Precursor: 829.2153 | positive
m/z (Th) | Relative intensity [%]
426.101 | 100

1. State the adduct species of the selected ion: [2M+Na]+
2. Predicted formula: C16H12F3N9O
3. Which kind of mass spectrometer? Bruker timsTOF Pro 2
4. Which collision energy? 20 eV
5. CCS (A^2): 244.0
